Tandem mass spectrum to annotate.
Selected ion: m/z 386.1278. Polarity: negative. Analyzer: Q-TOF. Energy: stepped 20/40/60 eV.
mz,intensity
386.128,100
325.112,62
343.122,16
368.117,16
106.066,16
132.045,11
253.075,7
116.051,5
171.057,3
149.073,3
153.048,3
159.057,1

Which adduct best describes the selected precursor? [M-H]-. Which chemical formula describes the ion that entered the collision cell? C20H21ClN3O3-. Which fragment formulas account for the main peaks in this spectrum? 368.117 C20H19ClN3O2-; 343.122 C19H20ClN2O2-; 325.112 C19H18ClN2O-; 132.045 C8H6NO-; 106.066 C7H8N-. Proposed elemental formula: C20H22ClN3O3. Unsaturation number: 11. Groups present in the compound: amide; benzene ring; aryl chloride. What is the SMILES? O=C(N)Cc1ccccc1NC(=O)C(=O)NCC(C)(C)c1cccc(Cl)c1.
